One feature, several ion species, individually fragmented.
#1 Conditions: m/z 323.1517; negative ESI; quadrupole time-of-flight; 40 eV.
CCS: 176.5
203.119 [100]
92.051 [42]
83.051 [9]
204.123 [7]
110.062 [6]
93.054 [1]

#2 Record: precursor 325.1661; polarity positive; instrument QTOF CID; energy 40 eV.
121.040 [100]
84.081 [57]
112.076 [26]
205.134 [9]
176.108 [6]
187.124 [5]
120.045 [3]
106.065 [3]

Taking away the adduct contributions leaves 324.1590 from 323.1517 as [M-H]-; 324.1588 from 325.1661 as [M+H]+.
Q: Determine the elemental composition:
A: C18H20N4O2
Q: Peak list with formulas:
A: from the [M-H]- precursor, 203.119 C12H15N2O-, 110.062 C6H8NO-, 92.051 C6H6N-, 83.051 C5H7O-
Q: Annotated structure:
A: c1ccccc1NC(=O)C1CCCN(C(=O)Nc2ccncc2)C1
Q: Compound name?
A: N3-phenyl-N1-(pyridin-4-yl)piperidine-1,3-dicarboxamide
